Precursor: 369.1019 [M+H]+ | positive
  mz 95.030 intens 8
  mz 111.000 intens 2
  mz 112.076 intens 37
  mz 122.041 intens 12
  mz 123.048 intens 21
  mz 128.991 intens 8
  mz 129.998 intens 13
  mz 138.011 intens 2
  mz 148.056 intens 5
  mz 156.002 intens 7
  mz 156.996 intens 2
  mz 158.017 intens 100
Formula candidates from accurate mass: C17H18ClFN2O4 (+1.9 ppm), C15H20ClF3N2OS (+2.5 ppm), C10H23ClF2N4O2S2 (+7.4 ppm), C14H17F4N2O3P (+9.1 ppm); 141 CHNOPSFCl formulas within 10 ppm. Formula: C17H18ClFN2O4. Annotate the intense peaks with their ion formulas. 158.017 C7H6ClFN+; 123.048 C7H6FN+; 112.076 C6H10NO+. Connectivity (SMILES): O=C(O)CC1CC(NC(=O)C2CC(=O)N(c3ccc(Cl)c(F)c3)C2)C1. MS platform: Bruker timsTOF Pro 2. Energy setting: 60 eV. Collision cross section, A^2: 189.1.
